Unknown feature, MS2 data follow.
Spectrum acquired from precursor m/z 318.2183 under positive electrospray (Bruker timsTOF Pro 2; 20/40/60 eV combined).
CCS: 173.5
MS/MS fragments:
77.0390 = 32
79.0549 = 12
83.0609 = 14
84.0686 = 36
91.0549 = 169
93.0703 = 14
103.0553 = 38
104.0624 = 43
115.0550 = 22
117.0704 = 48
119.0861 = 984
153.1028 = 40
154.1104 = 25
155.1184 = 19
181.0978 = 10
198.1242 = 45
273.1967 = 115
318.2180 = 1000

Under [M+H]+, neutral M equals 318.2183 - 1.0073 = 317.2110 Da.
13 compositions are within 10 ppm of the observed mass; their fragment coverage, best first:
C18H27N3O2 +2.2 ppm, 100%
C11H24FN9O +7.1 ppm, 95%
C11H27N9S 0.0 ppm, 82%
C13H25F2N7 -9.2 ppm, 78%
C16H26F3N3 +9.9 ppm, 78%
Formula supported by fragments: C18H27N3O2, +2.2 ppm, RDBE 7.
The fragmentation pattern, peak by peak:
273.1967 C17H25N2O+, loss of formamide (or NH3 + CO) (CH3NO)
198.1242 C9H16N3O2+, loss of C9H12
153.1028 C8H13N2O+, loss of C10H15NO
119.0861 C9H11+, loss of C9H17N3O2
117.0704 C9H9+, loss of C9H19N3O2
104.0624 C8H8+, loss of C10H20N3O2
103.0553 C8H7+, loss of C10H21N3O2
91.0549 C7H7+, loss of C11H21N3O2; benzyl/tropylium
84.0686 C4H8N2+, loss of C14H20NO2
What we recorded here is 3-{4-[(2,5-dimethylphenyl)methyl]piperazin-1-yl}oxolane-3-carboxamide, with formula C18H27N3O2 and SMILES Cc1ccc(C)c(CN2CCN(C3(C(N)=O)CCOC3)CC2)c1.
